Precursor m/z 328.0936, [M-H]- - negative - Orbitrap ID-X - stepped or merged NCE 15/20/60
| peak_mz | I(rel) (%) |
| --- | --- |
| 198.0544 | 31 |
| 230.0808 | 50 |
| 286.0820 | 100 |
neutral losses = C2H2O (ketene) to 286.0820
formula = C16H15N3O5
smiles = C1(=O)C2C(C(=O)OC)=NN(C(C)=O)C2C(=O)N1c1cccc(C)c1
